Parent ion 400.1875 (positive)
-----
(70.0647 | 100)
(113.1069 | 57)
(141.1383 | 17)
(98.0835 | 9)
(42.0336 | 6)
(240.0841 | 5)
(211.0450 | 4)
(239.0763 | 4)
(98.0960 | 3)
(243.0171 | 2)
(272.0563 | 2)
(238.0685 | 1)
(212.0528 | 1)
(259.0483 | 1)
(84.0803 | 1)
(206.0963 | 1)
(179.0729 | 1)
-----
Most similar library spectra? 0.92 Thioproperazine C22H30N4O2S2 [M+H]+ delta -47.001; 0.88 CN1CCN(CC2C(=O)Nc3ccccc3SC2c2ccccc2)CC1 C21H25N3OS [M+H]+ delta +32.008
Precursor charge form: [M+H]+
Neutral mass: 399.1803
Molecular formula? C22H29N3S2
Can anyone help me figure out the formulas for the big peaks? 240.0841 C15H14NS+; 239.0763 C15H13NS+; 211.0450 C13H9NS+; 141.1383 C8H17N2+; 113.1069 C6H13N2+; 98.0835 C5H10N2+; 70.0647 C4H8N+; 42.0336 C2H4N+
What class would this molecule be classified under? Organoheterocyclic compounds > Benzothiazines > Phenothiazines
What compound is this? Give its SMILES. CCSc1ccc2c(c1)N(CCCN1CCN(C)CC1)c1ccccc1S2
Putative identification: thiethylperazine
Instrument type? Orbitrap ID-X
CE: NCE 60
